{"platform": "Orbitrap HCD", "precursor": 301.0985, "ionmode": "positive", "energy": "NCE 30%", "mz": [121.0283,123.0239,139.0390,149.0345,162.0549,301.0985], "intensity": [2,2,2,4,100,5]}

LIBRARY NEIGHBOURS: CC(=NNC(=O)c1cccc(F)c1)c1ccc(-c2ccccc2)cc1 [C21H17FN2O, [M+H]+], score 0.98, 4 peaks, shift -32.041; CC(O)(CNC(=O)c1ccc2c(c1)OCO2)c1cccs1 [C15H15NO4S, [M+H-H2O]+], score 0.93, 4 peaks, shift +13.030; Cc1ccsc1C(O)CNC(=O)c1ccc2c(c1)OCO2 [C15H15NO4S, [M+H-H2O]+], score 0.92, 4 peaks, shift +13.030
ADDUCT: [M+H]+
FORMULA: C16H13FN2O3
FRAGMENTS: 162.0549 C9H8NO2+
SMILES: CC(=NNC(=O)c1cccc(F)c1)c1ccc2c(c1)OCO2
NAME: N'-[1-(1,3-benzodioxol-5-yl)ethylidene]-3-fluorobenzohydrazide
